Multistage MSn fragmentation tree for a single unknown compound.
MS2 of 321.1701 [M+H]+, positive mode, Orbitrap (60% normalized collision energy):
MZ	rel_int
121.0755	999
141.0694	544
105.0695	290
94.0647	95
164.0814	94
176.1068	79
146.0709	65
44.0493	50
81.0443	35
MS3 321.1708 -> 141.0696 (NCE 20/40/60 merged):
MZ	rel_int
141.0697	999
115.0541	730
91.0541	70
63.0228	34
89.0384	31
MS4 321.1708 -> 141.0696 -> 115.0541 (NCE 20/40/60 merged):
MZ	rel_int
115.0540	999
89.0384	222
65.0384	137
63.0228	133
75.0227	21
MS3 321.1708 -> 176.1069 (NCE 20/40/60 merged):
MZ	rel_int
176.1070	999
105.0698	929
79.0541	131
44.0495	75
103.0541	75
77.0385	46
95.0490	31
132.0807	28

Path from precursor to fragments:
C19H21N4O+ -(C8H12N4O)-> C11H9+ -(C2H2)-> C9H7+
Formula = C19H20N4O
Smiles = c1cc2n(n1)CCC(NC(=O)NCc1cccc3ccccc13)C2
